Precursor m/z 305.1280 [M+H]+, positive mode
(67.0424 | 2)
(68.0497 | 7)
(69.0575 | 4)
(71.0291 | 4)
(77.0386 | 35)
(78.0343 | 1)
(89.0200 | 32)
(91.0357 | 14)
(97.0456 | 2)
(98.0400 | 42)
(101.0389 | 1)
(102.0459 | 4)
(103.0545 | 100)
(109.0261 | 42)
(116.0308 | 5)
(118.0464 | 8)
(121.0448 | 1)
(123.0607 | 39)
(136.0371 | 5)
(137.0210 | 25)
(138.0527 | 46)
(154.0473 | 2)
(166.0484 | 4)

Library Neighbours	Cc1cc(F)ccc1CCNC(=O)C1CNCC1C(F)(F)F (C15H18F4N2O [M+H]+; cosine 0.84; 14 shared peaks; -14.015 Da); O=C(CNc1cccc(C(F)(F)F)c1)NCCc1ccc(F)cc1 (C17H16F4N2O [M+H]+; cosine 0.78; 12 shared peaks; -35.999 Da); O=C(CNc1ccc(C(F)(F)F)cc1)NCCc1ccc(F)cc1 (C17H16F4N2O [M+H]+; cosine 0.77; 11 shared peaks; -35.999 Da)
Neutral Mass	304.1199
Candidate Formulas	C14H16F4N2O (+2.8 ppm), C7H13F5N8 (+7.9 ppm), C11H17FN4O5 (+8.0 ppm); 43 CHNOPSFCl formulas within 10 ppm
Formula	C14H16F4N2O
Fragments	138.0527 C5H7F3N+, 137.0210 C5H4F3O+, 123.0607 C8H8F+, 109.0261 C4H4F3+, 103.0545 C8H7+, 98.0400 C5H5FN+, 89.0200 C4H3F2+, 77.0386 C6H5+
Diagnostic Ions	77.0386 = phenyl
Smiles	O=C(NCCc1ccccc1F)C1CNCC1C(F)(F)F
Instrument	Bruker timsTOF Pro 2
Collision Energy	60 eV
Ccs	163.1
